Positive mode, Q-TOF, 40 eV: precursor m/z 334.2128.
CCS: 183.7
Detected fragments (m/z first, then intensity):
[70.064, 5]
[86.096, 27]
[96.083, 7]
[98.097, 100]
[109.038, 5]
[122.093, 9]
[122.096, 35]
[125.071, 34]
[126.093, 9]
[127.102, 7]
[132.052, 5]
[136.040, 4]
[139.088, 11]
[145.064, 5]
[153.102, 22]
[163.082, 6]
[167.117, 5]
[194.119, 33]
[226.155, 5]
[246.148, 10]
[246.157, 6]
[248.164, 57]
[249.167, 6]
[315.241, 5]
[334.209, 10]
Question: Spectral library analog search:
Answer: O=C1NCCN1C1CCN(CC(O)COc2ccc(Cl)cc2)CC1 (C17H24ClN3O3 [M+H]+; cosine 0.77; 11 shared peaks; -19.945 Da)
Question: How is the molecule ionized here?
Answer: [M+H]+
Question: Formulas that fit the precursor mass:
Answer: C18H27N3O3 (+0.8 ppm), C16H29F2N3S (+1.5 ppm), C14H23N9O (+8.9 ppm); 16 CHNOPSFCl formulas within 10 ppm
Question: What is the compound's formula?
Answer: C18H27N3O3
Question: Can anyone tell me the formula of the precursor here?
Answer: C18H28N3O3+
Question: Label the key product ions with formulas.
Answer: 248.164 C15H22NO2+, 246.148 C15H20NO2+, 153.102 C8H13N2O+, 139.088 C7H11N2O+, 125.071 C6H9N2O+, 122.096 C8H12N+, 98.097 C6H12N+, 86.096 C5H12N+
Question: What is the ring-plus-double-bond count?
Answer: 7
Question: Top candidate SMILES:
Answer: Cc1ccccc1OCC(O)CN1CCC(N2CCNC2=O)CC1
